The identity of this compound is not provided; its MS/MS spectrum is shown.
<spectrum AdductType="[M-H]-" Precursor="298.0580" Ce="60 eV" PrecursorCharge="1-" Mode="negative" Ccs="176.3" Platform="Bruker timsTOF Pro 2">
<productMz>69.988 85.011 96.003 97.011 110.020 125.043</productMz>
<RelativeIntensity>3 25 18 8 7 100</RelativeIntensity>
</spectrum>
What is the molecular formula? C13H17NO3S2. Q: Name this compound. 3-(4-ethyl-5-methylthiophene-2-amido)thiolane-3-carboxylic acid. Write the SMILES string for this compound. CCc1cc(C(=O)NC2(C(=O)O)CCSC2)sc1C.
